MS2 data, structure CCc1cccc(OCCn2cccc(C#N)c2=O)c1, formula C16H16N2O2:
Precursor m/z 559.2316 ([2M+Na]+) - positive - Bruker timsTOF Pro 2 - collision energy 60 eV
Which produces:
<peaks>
  <peak moz="188.107" relInt="6" label="C12H14NO+"/>
  <peak moz="147.055" relInt="100" label="C8H7N2O+"/>
  <peak moz="119.051" relInt="14"/>
  <peak moz="119.048" relInt="21"/>
</peaks>
